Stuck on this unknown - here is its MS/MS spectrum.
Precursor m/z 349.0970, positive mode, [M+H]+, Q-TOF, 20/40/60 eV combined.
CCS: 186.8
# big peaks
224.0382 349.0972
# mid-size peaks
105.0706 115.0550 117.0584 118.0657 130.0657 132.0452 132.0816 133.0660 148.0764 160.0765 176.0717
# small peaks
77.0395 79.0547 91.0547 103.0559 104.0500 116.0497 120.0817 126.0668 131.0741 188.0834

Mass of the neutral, [M+H]+ basis: 349.0970 - 1.0073 = 348.0897 Da
Of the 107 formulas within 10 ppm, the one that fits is C15H16N4O4S (+1.4 ppm, RDBE 10).
Formulas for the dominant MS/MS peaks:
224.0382 C10H10NO3S+, loss of C5H7N3O
160.0765 C10H10NO+, loss of C5H7N3O3S
148.0764 C9H10NO+, loss of C6H7N3O3S
132.0816 C9H10N+, loss of C6H7N3O4S
118.0657 C8H8N+, loss of C7H9N3O4S
117.0584 C8H7N+, loss of C7H10N3O4S
105.0706 C8H9+, loss of C7H8N4O4S
Product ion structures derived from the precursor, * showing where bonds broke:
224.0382 *S(=O)(=O)c1ccc2c(c1)CCCC(=O)N2
160.0765 *c1ccc2c(c1)CCCC(=O)N2
Formula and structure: C15H16N4O4S; O=C1CCCc2cc(S(=O)(=O)Nc3nnc(C4CC4)o3)ccc2N1
